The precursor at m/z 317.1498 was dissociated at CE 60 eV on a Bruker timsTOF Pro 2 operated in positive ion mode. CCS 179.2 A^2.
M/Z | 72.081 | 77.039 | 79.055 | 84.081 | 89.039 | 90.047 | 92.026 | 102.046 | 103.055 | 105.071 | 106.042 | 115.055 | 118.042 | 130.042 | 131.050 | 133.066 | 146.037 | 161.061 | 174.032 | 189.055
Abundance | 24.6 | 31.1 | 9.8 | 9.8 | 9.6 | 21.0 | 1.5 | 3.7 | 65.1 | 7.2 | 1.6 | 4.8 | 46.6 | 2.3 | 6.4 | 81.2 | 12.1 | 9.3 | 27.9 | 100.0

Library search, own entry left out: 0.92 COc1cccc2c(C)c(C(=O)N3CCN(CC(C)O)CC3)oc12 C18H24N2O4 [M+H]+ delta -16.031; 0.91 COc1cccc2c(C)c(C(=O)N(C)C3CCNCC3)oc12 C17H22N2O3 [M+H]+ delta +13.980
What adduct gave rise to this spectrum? [M+H]+
Molecular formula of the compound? C17H20N2O4
Which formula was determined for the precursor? C17H21N2O4+
Major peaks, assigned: 189.055 C11H9O3+, 133.066 C9H9O+, 103.055 C8H7+
Identify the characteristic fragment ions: 77.039 = phenyl
Moieties: amide; methoxy; benzene ring; pyrrolidine; furan
SMILES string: COc1cccc2c(C)c(C(=O)NCC(=O)N3CCCC3)oc12
